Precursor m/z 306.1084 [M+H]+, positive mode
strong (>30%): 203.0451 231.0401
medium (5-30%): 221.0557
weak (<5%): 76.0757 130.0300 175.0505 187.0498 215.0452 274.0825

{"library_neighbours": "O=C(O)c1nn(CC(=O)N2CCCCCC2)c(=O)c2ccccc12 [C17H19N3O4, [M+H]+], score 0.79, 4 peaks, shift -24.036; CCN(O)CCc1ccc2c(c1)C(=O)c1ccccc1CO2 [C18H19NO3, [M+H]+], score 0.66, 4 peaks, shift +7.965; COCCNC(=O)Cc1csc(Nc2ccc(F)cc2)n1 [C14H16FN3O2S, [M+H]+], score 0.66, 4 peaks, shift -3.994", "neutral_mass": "305.1012", "formula": "C14H15N3O5", "fragments": "231.0401 C11H7N2O4+, 215.0452 C11H7N2O3+, 203.0451 C10H7N2O3+", "groups": "carboxylic acid, amide, methoxy, benzene ring", "smiles": "COCCNC(=O)Cn1nc(C(=O)O)c2ccccc2c1=O", "instrument": "Orbitrap ID-X", "collision_energy": "NCE 20%"}
